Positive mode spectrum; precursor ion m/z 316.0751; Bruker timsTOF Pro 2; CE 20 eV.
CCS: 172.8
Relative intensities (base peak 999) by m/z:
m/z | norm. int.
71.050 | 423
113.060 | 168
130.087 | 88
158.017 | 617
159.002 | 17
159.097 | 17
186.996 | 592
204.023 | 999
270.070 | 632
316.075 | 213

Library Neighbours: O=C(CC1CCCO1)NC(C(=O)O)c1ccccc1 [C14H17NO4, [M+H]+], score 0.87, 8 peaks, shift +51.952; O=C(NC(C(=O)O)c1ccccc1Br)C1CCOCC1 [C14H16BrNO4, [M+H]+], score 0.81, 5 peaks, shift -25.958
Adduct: [M+H]+
Neutral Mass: 315.0674
Candidate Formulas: C7H14F5N3O3S (+0.7 ppm), C14H15ClFNO4 (+1.5 ppm), C12H11F2N3O5 (+3.6 ppm), C7H12ClF2N7O3 (+6.4 ppm), C12H12ClF2N5O (-6.4 ppm); 64 CHNOPSFCl formulas within 10 ppm
Formula: C14H15ClFNO4
Precursor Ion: C14H16ClFNO4+
Fragments: 270.070 C13H14ClFNO2+; 204.023 C8H8ClFNO2+; 186.996 C8H5ClFO2+; 158.017 C7H6ClFN+; 130.087 C6H12NO2+; 113.060 C6H9O2+; 71.050 C4H7O+
Neutral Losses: CH2O2 (formic acid (or H2O + CO)) to 270.070
Rdbe: 7
Smiles: O=C(CC1CCCO1)NC(C(=O)O)c1ccc(Cl)c(F)c1
